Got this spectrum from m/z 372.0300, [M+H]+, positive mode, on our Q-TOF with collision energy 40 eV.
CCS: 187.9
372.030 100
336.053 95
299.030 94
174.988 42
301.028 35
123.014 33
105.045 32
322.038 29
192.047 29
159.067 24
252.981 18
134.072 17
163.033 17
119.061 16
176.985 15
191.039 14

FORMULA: C14H9ClF3N5S
FRAGMENTS: 336.053 C14H9F3N5S+, 322.038 C13H7F3N5S+, 191.039 C8H7N4S+, 159.067 C8H7N4+
SMILES: Cn1c(Sc2ncc(C(F)(F)F)cc2Cl)nnc1-c1ccncc1
NAME: 3-chloro-2-{[4-methyl-5-(pyridin-4-yl)-4H-1,2,4-triazol-3-yl]sulfanyl}-5-(trifluoromethyl)pyridine
